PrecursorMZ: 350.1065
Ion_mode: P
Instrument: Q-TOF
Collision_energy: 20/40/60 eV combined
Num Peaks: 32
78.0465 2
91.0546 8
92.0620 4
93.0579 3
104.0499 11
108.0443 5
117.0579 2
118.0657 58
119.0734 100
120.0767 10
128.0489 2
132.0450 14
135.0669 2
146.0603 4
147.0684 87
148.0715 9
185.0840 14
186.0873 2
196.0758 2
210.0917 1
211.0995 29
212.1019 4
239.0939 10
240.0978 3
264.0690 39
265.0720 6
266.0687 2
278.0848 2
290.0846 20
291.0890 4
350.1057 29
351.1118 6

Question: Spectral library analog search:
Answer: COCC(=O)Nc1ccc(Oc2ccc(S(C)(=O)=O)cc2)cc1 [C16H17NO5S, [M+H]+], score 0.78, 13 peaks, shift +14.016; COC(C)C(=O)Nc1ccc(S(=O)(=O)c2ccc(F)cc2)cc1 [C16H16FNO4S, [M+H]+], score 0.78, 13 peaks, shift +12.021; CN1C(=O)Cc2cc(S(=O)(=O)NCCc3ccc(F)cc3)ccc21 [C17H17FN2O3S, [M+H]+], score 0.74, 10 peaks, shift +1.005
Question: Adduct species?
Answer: [M+H]+
Question: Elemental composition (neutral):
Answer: C17H19NO5S
Question: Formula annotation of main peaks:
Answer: 290.0846 C15H16NO3S+; 264.0690 C13H14NO3S+; 147.0684 C9H9NO+; 132.0450 C8H6NO+; 119.0734 C8H9N+; 118.0657 C8H8N+; 108.0443 C6H6NO+; 104.0499 C7H6N+
Question: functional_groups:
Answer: amide, sulfone, methoxy, benzene ring
Question: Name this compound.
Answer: N-[4-(4-methanesulfonylphenoxy)phenyl]-2-methoxypropanamide
Question: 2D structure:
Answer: COC(C)C(=O)Nc1ccc(Oc2ccc(S(C)(=O)=O)cc2)cc1
